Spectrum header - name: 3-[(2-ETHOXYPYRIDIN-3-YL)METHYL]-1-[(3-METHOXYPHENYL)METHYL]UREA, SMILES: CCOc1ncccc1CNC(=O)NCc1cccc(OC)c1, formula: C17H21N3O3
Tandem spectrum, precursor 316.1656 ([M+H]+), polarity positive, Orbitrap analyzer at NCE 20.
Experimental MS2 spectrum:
108.044 <25>(C6H6NO+) 110.060 <2>(C6H8NO+) 121.065 <4>(C8H9O+) 124.076 <3>(C7H10NO+) 125.071 <15>(C6H9N2O+) 136.076 <100>(C8H10NO+) 138.091 <3>(C8H12NO+) 151.050 <2>(C7H7N2O2+) 153.102 <5>(C8H13N2O+) 228.102 <9> 256.133 <5> 299.139 <7>(C17H19N2O3+) 316.166 <14>(C17H22N3O3+)
